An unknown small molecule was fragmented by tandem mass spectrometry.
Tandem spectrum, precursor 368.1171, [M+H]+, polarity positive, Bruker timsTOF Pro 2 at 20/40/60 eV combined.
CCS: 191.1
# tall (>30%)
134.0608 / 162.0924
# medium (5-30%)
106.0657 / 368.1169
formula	C20H18ClN3O2
smiles	O=C(NC1CCCOC1c1ccncc1)c1ccc(Cl)c2ncccc12
